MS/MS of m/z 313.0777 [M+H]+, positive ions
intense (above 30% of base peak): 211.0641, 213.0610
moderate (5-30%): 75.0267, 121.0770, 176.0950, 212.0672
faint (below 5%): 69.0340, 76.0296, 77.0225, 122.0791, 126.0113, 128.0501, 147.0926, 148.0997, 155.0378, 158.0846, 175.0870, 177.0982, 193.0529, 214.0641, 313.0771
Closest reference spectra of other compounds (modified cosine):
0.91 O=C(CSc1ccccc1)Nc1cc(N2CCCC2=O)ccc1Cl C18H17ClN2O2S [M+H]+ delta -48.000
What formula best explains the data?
C14H17ClN2O2S
Seeing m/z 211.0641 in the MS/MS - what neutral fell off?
C4H6OS
RDBE:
7
In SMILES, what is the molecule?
CSC(C)C(=O)Nc1cc(N2CCCC2=O)ccc1Cl
Which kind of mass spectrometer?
Bruker timsTOF Pro 2
Energy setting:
stepped 20/40/60 eV
CCS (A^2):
169.7
